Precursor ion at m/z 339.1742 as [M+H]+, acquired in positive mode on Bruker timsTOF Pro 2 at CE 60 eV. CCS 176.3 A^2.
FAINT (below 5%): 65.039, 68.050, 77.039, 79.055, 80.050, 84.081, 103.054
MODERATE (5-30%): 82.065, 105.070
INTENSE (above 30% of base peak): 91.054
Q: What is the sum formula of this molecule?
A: C17H26N2O3S
Q: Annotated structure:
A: CC(=O)NC1CCN(S(=O)(=O)c2ccccc2C(C)(C)C)CC1
Q: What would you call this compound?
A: N-[1-(2-tert-butylbenzenesulfonyl)piperidin-4-yl]acetamide
